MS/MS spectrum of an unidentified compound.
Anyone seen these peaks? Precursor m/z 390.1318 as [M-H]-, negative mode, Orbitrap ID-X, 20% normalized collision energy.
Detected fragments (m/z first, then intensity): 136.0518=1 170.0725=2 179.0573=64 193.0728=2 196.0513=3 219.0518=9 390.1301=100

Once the [M-H]- adduct is accounted for, M = 390.1318 + 1.0073 = 391.1391 Da.
Mass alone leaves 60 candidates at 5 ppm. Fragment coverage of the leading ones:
C19H17N7O3 -0.5 ppm, 100%
C19H25N3O2S2 +0.7 ppm, 100%
C11H21N9O5S +1.1 ppm, 100%
C14H17F4N7O2 +2.8 ppm, 96%
C16H18FN7O4 -3.5 ppm, 100%
Candidate C19H17N7O3 preferred (-0.5 ppm, RDBE 15); candidates such as C19H25N3O2S2 achieve the same coverage only with more heteroatom kinds.
Observed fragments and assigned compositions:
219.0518 C9H7N4O3-, loss of C10H9N3
196.0513 C11H6N3O-, loss of C8H10N4O2
179.0573 C7H7N4O2-, loss of C12H9N3O
It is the C19H17N7O3 compound drawn as Cn1c(=O)c2c(ncn2CC(=O)Nc2ccc(-c3ccccc3)nn2)n(C)c1=O.
